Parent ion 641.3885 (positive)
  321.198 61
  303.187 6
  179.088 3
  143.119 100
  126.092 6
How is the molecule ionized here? [2M+H]+
Chemical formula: C18H25FN2O2
Formula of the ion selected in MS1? C36H51F2N4O4+
Substructures: amide, lactam, benzene ring, aryl fluoride
Connectivity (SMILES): CC(CC(=O)NCC1CC(=O)NC(C)C1)Cc1cccc(F)c1
Instrument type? Bruker timsTOF Pro 2
CE: 40 eV
Collision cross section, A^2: 241.7
